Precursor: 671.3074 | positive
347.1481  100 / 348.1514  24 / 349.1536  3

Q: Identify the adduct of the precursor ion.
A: [2M+Na]+
Q: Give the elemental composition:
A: C18H20N4O2
Q: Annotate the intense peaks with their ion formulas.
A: 347.1481 C18H20N4NaO2+
Q: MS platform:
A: Bruker timsTOF Pro 2
Q: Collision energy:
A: 40 eV
Q: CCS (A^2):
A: 250.3
